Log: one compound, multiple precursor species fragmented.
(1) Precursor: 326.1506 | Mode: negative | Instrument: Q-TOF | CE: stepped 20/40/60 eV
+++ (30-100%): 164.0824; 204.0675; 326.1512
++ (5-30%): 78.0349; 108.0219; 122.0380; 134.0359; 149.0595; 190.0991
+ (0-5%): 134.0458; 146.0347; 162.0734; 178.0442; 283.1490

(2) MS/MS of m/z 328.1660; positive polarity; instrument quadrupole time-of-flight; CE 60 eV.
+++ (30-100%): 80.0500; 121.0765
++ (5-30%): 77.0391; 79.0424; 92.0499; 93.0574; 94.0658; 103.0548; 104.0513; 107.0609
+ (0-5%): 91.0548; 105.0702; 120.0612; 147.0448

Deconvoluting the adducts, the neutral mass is 327.1579 from 326.1506 as [M-H]-; 327.1587 from 328.1660 as [M+H]+.
Q: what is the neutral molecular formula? C18H21N3O3. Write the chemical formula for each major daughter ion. from the [M+H]+ precursor, 121.0765 C7H9N2+, 103.0548 C8H7+, 94.0658 C6H8N+, 92.0499 C6H6N+, 80.0500 C5H6N+. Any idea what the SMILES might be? COc1cccc2c1OCC(NC(=O)N(C)Cc1ccncc1)C2.
